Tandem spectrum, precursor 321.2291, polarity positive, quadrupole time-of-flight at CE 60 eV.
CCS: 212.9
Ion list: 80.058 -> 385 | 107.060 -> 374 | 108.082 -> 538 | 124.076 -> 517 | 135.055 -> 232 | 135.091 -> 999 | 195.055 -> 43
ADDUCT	[M+H]+
FORMULA	C17H28N4O2
SMILES	CC1C(N(C)CCO)CCN1C(=O)Cc1cnn2c1CCCC2
